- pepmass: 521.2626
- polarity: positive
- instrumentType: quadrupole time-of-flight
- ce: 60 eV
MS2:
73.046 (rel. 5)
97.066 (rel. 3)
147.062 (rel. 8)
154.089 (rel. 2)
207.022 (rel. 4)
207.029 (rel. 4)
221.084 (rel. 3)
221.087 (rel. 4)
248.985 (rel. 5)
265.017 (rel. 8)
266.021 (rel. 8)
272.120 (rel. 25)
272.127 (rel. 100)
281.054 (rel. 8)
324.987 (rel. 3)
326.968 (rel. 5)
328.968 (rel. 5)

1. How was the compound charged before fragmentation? [2M+Na]+
2. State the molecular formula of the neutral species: C14H19NO3
3. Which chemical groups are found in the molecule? carboxylic acid; amide
4. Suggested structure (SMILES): CC1(C(=O)NC2CC2C2CC2C(=O)O)CC=CC1
